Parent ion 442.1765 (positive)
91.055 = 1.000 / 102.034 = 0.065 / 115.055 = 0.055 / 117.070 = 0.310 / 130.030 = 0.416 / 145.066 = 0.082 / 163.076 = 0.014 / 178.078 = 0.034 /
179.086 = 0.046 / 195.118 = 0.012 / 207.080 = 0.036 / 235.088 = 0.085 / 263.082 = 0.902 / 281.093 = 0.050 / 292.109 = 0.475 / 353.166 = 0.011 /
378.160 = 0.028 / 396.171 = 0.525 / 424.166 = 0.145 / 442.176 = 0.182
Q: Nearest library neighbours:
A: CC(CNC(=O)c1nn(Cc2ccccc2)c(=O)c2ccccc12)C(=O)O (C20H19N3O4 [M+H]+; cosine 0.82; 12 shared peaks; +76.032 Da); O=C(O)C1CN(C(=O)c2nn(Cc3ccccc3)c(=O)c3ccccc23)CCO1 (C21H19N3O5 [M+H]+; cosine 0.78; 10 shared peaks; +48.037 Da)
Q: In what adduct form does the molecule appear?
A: [M+H]+
Q: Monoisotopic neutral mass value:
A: 441.1689
Q: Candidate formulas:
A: C26H23N3O4 (+0.8 ppm), C23H30ClF2NOS (-2.8 ppm), C17H29ClF5NO4 (-3.0 ppm), C15H31ClF3N3O4S (+3.7 ppm); 184 CHNOPSFCl formulas within 10 ppm
Q: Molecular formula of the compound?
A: C26H23N3O4
Q: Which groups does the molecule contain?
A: carboxylic acid, amide, benzene ring
Q: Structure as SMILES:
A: c1(C(=O)NCC(C(=O)O)c2ccc(C)cc2)nn(Cc2ccccc2)c(=O)c2ccccc12
Q: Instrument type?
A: Bruker timsTOF Pro 2
Q: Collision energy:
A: 20/40/60 eV combined
Q: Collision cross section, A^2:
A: 201.2
